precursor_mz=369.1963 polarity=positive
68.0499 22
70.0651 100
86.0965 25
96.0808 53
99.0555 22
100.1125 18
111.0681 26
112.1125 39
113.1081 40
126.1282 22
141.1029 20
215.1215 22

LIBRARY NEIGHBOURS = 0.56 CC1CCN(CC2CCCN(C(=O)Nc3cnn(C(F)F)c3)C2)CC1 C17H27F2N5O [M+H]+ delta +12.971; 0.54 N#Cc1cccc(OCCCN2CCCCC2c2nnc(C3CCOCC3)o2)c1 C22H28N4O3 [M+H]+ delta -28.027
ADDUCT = [M+H]+
FORMULA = C17H28N4O3S
FRAGMENTS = 215.1215 C10H19N2OS+; 113.1081 C6H13N2+; 112.1125 C7H14N+; 99.0555 C4H7N2O+; 96.0808 C6H10N+; 86.0965 C5H12N+; 70.0651 C4H8N+; 68.0499 C4H6N+
NAME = 2-({2-[3-(diethylamino)pyrrolidin-1-yl]-2-oxoethyl}sulfanyl)-N-(5-methyl-1,2-oxazol-3-yl)propanamide
SMILES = CCN(CC)C1CCN(C(=O)CSC(C)C(=O)Nc2cc(C)on2)C1
INSTRUMENT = Bruker timsTOF Pro 2
COLLISION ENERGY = 60 eV
CCS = 180.3
